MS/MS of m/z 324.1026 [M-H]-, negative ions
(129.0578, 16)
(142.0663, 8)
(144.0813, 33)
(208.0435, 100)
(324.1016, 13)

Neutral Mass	325.1096
Candidate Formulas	C14H19N3O4S (+0.8 ppm), C9H20ClN7O2S (+3.4 ppm), C11H17F6NO3 (-4.3 ppm), C12H16FN7OS (-6.9 ppm), C11H20ClF4NO3 (+9.5 ppm); 56 CHNOPSFCl formulas within 10 ppm
Formula	C14H19N3O4S
Precursor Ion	C14H18N3O4S-
Smiles	c12ccccc1n(C)c(C)c2S(=O)(=O)NC(CO)C(=O)NC
Instrument	Bruker timsTOF Pro 2
Collision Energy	20/40/60 eV combined
Ccs	184.6
